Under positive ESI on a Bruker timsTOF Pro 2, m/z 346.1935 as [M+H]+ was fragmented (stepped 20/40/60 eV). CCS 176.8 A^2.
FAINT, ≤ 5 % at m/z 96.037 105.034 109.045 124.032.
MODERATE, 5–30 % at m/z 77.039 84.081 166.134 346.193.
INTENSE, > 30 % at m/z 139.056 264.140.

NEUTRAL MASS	345.1853
PRECURSOR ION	C19H25FN3O2+
FRAGMENTS	264.140 C15H19FNO2+; 166.134 C9H16N3+; 139.056 C8H8FO+; 84.081 C5H10N+; 77.039 C6H5+
DIAGNOSTIC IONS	77.039 = phenyl
FORMULA	C19H24FN3O2
RDBE	9
GROUPS	amide, methoxy, benzene ring, pyrrolidine, pyrazole, aryl fluoride
SMILES	COc1ccc(CCC(=O)N2CCCC2Cn2cc(C)cn2)cc1F
